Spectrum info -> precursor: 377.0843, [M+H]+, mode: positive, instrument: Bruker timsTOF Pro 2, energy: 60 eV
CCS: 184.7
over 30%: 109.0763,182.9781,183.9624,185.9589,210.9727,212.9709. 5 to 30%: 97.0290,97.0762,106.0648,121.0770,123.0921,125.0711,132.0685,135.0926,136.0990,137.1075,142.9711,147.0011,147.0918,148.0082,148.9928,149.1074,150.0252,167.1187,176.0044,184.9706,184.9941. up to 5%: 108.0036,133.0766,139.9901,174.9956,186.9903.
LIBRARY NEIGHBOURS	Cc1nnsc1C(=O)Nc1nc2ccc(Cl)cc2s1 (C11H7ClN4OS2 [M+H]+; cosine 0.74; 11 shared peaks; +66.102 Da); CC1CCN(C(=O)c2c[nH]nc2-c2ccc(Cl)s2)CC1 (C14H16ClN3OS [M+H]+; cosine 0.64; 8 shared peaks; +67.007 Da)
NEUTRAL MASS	376.0761
FORMULA	C17H17ClN4O2S
SMILES	Cc1c(C2OCCC2C(=O)Nc2nc3ccc(Cl)cc3s2)cnn1C
